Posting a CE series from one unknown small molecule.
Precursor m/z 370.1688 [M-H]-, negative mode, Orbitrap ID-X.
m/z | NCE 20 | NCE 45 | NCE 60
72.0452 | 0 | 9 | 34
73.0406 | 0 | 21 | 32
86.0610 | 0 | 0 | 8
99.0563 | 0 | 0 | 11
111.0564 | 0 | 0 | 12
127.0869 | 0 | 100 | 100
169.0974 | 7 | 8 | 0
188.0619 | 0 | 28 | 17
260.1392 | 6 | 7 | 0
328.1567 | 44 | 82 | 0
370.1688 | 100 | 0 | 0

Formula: C19H22FN5O2
Smiles: CC(=O)NCC(=O)NC1CCN(c2ccc(-c3cccc(F)c3)nn2)CC1
